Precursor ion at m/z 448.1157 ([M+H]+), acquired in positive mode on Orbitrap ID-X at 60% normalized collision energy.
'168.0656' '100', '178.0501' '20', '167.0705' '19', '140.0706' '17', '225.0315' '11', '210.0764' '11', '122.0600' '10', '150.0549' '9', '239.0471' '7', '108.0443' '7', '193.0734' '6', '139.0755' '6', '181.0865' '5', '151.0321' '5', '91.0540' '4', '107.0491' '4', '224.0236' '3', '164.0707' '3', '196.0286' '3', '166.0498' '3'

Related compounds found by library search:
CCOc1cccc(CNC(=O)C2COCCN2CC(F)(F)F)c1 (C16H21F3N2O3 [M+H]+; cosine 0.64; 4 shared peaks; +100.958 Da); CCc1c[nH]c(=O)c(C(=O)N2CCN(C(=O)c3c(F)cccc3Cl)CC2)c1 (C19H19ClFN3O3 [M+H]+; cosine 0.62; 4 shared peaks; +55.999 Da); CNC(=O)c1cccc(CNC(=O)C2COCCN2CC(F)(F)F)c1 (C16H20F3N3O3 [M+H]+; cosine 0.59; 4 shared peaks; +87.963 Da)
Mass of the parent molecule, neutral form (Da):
447.1085
Possible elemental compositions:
C22H22ClNO7 (-0.1 ppm), C13H19Cl2F4N9 (+1.7 ppm), C18H15F2N7O5 (-4.1 ppm), C11H20F6N5O5P (-4.9 ppm); 139 CHNOPSFCl formulas within 5 ppm
Top-ranked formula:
C22H22ClNO7
Major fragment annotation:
225.0315 C11H10ClO3+; 178.0501 C9H8NO3+; 168.0656 C8H10NO3+; 167.0705 C9H11O3+; 140.0706 C7H10NO2+
rdbe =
12
Report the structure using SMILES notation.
COc1cc(NC(=O)COc2cc3oc(=O)c(C)c(C)c3cc2Cl)cc(OC)c1OC
